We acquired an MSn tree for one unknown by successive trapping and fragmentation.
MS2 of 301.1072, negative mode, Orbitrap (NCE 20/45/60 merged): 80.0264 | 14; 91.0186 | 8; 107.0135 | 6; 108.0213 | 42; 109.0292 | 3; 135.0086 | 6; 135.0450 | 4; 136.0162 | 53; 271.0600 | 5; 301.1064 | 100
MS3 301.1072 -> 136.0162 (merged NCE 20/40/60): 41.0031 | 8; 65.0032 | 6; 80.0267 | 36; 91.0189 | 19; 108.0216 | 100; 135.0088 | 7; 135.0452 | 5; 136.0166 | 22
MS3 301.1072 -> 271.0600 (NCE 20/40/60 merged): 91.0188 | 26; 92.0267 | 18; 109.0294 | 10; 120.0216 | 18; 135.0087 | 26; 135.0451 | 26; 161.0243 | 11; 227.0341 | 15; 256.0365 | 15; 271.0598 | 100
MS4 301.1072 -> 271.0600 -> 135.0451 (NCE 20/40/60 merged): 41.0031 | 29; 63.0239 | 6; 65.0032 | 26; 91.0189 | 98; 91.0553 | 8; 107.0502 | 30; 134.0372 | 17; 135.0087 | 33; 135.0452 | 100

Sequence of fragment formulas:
C17H17O5- -(C10H13O2)-> C7H4O3-
C17H17O5- -(C2H6)-> C15H11O5- -(C7H4O3)-> C8H7O2-
Which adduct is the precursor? [M-H]-. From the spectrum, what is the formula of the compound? C17H18O5. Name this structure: 1-(2,4-dihydroxyphenyl)-2-(3,5-dimethoxyphenyl)propan-1-one. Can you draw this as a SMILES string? COc1cc(OC)cc(C(C)C(=O)c2ccc(O)cc2O)c1.
